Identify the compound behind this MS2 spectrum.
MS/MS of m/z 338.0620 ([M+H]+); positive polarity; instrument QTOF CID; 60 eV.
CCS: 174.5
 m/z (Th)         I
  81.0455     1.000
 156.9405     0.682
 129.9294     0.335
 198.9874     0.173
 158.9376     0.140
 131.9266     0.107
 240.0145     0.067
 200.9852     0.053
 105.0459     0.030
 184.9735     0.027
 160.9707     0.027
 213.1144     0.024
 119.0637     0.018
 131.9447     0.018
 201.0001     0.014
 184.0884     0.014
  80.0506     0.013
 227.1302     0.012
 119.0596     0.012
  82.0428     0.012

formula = C13H16BrN5O
smiles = CC(C)c1ncc(Br)c(C(=O)N(C)Cc2c[nH]cn2)n1
name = 5-bromo-N-[(1H-imidazol-4-yl)methyl]-N-methyl-2-(propan-2-yl)pyrimidine-4-carboxamide
